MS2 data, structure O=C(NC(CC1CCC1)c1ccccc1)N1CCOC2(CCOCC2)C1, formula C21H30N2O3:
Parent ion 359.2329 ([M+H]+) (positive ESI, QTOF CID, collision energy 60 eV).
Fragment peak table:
65.039 (3, C5H5+), 67.054 (2, C5H7+), 79.055 (4, C6H7+), 81.070 (3, C6H9+), 91.055 (100, C7H7+), 97.065 (7, C6H9O+), 115.054 (5, C9H7+), 117.070 (10, C9H9+)
CCS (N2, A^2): 191.9
